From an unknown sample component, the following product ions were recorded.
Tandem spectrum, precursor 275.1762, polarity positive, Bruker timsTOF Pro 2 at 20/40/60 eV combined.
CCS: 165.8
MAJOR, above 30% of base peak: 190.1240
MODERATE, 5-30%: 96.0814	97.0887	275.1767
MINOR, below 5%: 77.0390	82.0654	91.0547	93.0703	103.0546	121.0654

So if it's [M+H]+, the molecule itself is 275.1762 - 1.0073 = 274.1689 Da.
Accurate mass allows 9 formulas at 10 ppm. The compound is C16H22N2O2 (+2.9 ppm, 7 rings plus double bonds).
The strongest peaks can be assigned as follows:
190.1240 C12H16NO+, loss of C4H7NO
121.0654 C8H9O+, loss of C8H14N2O
97.0887 C6H11N+, loss of C10H12NO2
96.0814 C6H10N+, loss of C10H13NO2
77.0390 C6H5+, loss of C10H18N2O2; phenyl
Substructures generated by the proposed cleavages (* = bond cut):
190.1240 *C1CCCN1CCOc1ccccc1
121.0654 *CCOc1ccccc1
97.0887 *CCN1CCCC1*
96.0814 *CCN1CCCC1*
The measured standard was N-cyclopropyl-1-(2-phenoxyethyl)pyrrolidine-2-carboxamide (C16H22N2O2), SMILES N1(CCOc2ccccc2)CCCC1C(=O)NC1CC1.
